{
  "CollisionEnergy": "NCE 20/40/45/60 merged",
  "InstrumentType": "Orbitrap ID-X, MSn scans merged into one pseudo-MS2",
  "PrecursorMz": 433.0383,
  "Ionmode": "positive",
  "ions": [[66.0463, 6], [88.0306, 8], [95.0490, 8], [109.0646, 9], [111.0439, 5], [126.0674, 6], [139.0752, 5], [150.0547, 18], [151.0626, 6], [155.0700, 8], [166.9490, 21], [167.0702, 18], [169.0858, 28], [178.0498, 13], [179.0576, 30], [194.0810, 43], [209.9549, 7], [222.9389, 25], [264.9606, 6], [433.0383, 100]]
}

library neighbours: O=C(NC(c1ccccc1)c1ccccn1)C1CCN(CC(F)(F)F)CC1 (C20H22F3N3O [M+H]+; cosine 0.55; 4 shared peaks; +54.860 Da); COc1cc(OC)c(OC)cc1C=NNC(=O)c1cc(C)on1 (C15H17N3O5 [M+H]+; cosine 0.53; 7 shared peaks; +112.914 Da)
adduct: [M+H]+
neutral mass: 432.0321
formula: C19H17BrN2O5
smiles: c1cc2oc(C(=O)NN=Cc3c(OC)cc(OC)cc3OC)cc2cc1Br
